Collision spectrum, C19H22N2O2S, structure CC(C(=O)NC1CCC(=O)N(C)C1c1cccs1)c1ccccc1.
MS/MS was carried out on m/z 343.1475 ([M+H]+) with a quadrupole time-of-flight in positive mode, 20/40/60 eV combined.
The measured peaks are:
77.039 : 0.10 <C6H5+>; 79.054 : 0.10 <C6H7+>; 97.011 : 0.27 <C5H5S+>; 103.055 : 0.09 <C8H7+>; 105.070 : 0.86 <C8H9+>; 135.027 : 0.08 <C8H7S+>; 138.038 : 0.14 <C7H8NS+>; 152.053 : 0.11 <C8H10NS+>;
180.048 : 0.72 <C9H10NOS+>; 193.080 : 1.00 <C10H13N2S+>; 194.064 : 0.84 <C10H12NOS+>; 211.091 : 0.24 <C10H15N2OS+>
CCS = 180.2
